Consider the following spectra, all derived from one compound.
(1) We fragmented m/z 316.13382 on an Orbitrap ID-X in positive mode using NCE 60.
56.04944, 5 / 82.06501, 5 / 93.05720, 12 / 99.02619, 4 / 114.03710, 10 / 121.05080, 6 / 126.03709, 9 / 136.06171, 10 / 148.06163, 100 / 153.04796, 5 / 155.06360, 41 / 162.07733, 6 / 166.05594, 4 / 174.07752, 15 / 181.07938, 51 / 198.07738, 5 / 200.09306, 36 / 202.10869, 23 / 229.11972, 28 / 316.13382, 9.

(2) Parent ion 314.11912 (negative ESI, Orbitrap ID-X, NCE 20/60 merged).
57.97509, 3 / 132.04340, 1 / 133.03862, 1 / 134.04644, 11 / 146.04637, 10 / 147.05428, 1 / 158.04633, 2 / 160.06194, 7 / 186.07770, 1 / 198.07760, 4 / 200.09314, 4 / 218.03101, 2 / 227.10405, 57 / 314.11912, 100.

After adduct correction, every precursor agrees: 315.1265 from 316.13382 as [M+H]+; 315.1264 from 314.11912 as [M-H]-.
Question: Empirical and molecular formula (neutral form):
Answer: C14H17N7S
Question: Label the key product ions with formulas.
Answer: from the [M+H]+ precursor, 202.10869 C10H12N5+, 200.09306 C10H10N5+, 181.07938 C9H13N2S+, 155.06360 C7H11N2S+, 148.06163 C6H6N5+
Question: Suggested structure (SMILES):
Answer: CCc1nnc(C2CCN(c3ncnc4nc[nH]c34)CC2)s1
Question: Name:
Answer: 6-[4-(5-ethyl-1,3,4-thiadiazol-2-yl)piperidin-1-yl]-9H-purine
